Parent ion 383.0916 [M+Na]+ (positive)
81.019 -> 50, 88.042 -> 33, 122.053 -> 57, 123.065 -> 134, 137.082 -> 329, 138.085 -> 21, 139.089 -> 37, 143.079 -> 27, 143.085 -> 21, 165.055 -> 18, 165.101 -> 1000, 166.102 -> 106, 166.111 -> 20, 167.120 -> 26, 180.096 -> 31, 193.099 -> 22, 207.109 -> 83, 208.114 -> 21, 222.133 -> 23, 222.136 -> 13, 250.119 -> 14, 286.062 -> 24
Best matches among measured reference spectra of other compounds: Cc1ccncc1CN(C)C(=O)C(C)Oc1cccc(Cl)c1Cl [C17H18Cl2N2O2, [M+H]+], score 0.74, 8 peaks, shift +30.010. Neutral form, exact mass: 360.1007. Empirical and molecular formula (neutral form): C16H22Cl2N2O3. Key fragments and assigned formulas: 207.109 C9H16N2NaO2+; 165.101 C7H14N2NaO+; 123.065 C5H10NNaO+. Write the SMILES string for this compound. CC(Oc1ccc(Cl)cc1Cl)C(=O)N(C)CC(=O)NC(C)(C)C. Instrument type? Bruker timsTOF Pro 2. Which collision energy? 40 eV. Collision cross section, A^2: 266.3.
